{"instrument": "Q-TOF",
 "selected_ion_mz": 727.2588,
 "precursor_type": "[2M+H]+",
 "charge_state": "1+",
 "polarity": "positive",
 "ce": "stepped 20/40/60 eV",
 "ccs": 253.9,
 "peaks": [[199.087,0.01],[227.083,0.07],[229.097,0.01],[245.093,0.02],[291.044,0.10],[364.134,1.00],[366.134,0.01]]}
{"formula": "C17H21N3O4S", "precursor_ion": "C34H43N6O8S2+", "fragments": "227.083 C13H11N2O2+", "smiles": "c1(S(=O)(=O)N(CC)CC)ccc2nc(O)cc(C(=O)NCC=C)c2c1", "name": "6-(diethylsulfamoyl)-2-hydroxy-N-(prop-2-en-1-yl)quinoline-4-carboxamide"}
